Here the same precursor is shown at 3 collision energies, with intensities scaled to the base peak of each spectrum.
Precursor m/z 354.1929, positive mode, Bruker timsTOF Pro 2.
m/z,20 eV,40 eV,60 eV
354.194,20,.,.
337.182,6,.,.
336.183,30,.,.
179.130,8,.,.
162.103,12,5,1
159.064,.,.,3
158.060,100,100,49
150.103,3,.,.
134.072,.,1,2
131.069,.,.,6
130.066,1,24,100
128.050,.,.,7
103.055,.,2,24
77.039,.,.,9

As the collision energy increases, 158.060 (C10H8NO+) gives way to 130.066 (C9H8N+) as the dominant ion.
{"adduct": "[M+H]+", "fragments": "336.183 C19H22N5O+, 162.103 C9H12N3+, 158.060 C10H8NO+, 130.066 C9H8N+", "formula": "C19H23N5O2", "smiles": "Cc1nnc(C2CC(O)C(CNC(=O)c3ccc4ccn(C)c4c3)C2)[nH]1"}
